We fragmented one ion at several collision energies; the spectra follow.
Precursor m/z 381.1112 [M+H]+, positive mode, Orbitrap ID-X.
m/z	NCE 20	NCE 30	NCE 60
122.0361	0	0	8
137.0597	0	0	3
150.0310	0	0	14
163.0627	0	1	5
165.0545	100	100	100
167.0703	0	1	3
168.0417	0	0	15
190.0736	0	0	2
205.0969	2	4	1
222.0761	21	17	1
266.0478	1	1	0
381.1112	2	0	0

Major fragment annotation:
222.0761 C11H12NO4+, 165.0545 C9H9O3+, 150.0310 C8H6O3+
Which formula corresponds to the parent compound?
C17H20N2O6S
Compound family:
Organic acids and derivatives > Carboxylic acids and derivatives > Amino acids, peptides, and analogues
Identified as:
methicillin
Structure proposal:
COc1cccc(OC)c1C(=O)NC1C(=O)N2C1SC(C)(C)C2C(=O)O
